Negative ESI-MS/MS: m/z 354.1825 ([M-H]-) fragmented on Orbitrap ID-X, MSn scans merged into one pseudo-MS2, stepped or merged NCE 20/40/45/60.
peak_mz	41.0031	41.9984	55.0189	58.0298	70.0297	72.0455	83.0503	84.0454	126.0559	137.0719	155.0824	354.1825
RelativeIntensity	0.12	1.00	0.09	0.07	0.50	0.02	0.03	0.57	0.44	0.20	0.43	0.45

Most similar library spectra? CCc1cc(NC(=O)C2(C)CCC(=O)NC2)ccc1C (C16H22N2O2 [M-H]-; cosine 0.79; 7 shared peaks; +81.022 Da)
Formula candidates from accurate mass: C12H27ClFN7O2 (-0.3 ppm), C20H25N3O3 (+0.5 ppm), C14H31Cl2N5O (-2.2 ppm); 22 CHNOPSFCl formulas within 5 ppm
Identify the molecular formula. C20H25N3O3
Precursor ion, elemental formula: C20H24N3O3-
Functional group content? amide; lactam; benzene ring
Putative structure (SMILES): CC1(C(=O)NC2CC(=O)N(C3CC3c3ccccc3)C2)CCC(=O)NC1
